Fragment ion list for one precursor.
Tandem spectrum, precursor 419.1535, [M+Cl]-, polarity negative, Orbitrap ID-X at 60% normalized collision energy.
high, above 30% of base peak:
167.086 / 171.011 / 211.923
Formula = C25H24N2O2
Groups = amide, benzene ring
Smiles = CC(=O)N1CCCc2cc(NC(=O)Cc3ccc(-c4ccccc4)cc3)ccc21
